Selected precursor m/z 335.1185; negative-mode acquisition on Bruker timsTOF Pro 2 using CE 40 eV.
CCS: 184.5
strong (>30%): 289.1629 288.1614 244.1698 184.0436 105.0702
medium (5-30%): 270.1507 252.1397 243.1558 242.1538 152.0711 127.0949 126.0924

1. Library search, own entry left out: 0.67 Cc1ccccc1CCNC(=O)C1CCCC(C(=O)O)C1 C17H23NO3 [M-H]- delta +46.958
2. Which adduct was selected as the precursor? [M-H]-
3. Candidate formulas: C15H20N4O3S (+0.5 ppm), C14H25ClN2O3S (-5.0 ppm), C22H21ClO (-6.9 ppm); 63 CHNOPSFCl formulas within 10 ppm
4. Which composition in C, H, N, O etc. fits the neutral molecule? C15H20N4O3S
5. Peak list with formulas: 184.0436 C8H10NO2S-; 105.0702 C8H9-
6. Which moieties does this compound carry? sulfonamide; benzene ring; piperidine
7. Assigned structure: CCc1ccccc1S(=O)(=O)N1CCCCC1c1nc(=O)[nH][nH]1
8. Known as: 5-[1-(2-ethylbenzenesulfonyl)piperidin-2-yl]-2,3-dihydro-1H-1,2,4-triazol-3-one
